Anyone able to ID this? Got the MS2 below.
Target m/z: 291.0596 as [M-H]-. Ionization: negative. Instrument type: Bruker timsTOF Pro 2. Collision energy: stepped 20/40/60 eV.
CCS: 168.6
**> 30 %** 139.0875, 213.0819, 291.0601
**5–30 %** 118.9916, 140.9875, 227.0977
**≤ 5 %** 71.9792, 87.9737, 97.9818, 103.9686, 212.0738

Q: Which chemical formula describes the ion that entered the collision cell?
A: C9H15N4O3S2-
Q: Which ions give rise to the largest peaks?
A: 213.0819 C8H13N4OS-; 212.0738 C8H12N4OS-; 140.9875 C3HN4OS-
Q: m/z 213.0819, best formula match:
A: C8H13N4OS-
Q: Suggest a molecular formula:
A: C9H16N4O3S2
Q: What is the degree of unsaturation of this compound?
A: 4
Q: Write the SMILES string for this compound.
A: c1(NS(C)(=O)=O)nnc(NC(=O)C(C)(C)CC)s1
